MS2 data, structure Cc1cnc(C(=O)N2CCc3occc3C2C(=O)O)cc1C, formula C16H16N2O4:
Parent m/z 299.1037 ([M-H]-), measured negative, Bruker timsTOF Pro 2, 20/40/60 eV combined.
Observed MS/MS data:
|mz|RA [%]|Annotation|
|---|---|---|
|120.045|8|C7H6NO-|
|145.077|4|C9H9N2-|
|147.093|12|C9H11N2-|
|171.093|6|C11H11N2-|
|198.093|12||
|200.108|5||
|209.109|16|C14H13N2-|
|212.095|4||
|225.103|10|C14H13N2O-|
|227.119|100|C14H15N2O-|
|255.113|25|C15H15N2O2-|
|299.102|4|C16H15N2O4-|
Collision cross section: 173.4
